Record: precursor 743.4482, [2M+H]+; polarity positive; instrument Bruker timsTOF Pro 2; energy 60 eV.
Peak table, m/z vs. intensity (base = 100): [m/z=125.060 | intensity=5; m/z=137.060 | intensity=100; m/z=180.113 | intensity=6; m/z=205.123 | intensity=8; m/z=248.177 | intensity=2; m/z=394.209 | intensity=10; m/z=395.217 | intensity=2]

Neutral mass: 371.2209. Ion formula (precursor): C42H59N6O6+. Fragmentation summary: 205.123 C13H17O2+; 180.113 C9H14N3O+; 137.060 C8H9O2+; 125.060 C7H9O2+. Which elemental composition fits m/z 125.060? C7H9O2+. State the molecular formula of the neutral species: C21H29N3O3. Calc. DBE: 9. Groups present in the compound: methoxy; nitrile; urea; benzene ring. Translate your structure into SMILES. COc1cc(CNC(=O)NC2CCCCC2C#N)ccc1OC1CCCC1.
